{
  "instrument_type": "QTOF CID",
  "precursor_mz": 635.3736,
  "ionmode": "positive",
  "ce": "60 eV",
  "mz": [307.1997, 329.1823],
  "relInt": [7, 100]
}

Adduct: [2M+Na]+
Formula: C15H25F3N2O
